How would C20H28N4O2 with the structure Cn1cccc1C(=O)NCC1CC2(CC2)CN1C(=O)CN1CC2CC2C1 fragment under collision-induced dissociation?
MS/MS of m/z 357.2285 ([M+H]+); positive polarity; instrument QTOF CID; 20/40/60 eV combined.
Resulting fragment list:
major	96.0815 357.2292
moderate	108.0450 276.1709
